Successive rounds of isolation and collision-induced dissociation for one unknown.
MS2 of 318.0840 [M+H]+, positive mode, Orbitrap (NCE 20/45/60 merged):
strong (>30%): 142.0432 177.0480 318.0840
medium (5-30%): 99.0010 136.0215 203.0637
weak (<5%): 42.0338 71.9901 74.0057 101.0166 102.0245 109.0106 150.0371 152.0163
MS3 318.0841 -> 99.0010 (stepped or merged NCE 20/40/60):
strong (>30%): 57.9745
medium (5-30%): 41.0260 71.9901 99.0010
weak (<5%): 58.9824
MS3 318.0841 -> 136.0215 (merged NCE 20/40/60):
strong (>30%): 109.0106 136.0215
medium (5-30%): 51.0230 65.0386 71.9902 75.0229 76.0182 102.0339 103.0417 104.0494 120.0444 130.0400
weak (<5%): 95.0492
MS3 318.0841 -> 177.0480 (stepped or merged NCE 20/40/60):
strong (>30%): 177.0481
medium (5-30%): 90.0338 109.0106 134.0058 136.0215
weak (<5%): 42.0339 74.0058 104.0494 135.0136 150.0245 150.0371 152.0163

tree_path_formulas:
C14H16N5S2+ -(C11H13N3S)-> C3H3N2S+
C14H16N5S2+ -(C7H10N4S)-> C7H6NS+
C14H16N5S2+ -(C5H7N3S)-> C9H9N2S+
Predicted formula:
C14H15N5S2
Compound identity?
3-[4-(5-methyl-1,3,4-thiadiazol-2-yl)piperazin-1-yl]-1,2-benzothiazole
Proposed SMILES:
Cc1nnc(N2CCN(c3nsc4ccccc34)CC2)s1
